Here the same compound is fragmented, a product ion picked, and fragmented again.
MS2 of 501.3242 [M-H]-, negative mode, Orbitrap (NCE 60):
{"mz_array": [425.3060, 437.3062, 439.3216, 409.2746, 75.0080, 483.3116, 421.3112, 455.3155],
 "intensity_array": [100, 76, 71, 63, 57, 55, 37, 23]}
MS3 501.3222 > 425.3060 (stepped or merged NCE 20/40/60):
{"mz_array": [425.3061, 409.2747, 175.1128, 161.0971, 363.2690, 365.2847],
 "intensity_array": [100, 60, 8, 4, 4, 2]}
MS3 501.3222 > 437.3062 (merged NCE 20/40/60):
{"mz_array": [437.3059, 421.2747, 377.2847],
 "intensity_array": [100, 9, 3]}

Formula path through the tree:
C30H45O6- -(C2H4O3)-> C28H41O3-
C30H45O6- -(CH4O3)-> C29H41O3-
What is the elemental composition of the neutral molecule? C30H46O6. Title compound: Medicagenic acid. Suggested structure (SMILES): CC1(C)CCC2(C(=O)O)CCC3(C)C(=CCC4C5(C)CC(O)C(O)C(C)(C(=O)O)C5CCC43C)C2C1. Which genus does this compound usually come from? Medicago.
